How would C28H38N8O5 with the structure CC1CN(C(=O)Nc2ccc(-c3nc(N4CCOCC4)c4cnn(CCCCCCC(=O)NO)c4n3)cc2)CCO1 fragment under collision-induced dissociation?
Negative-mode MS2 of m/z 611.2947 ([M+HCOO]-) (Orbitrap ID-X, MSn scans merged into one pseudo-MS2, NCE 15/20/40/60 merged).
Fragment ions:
- (117.0456, 7) C7H5N2-
- (294.1225, 13)
- (321.1092, 5)
- (350.1482, 5)
- (374.1720, 6)
- (420.2137, 100)
- (464.2034, 56) C23H26N7O4-
- (565.2874, 64) C28H37N8O5-
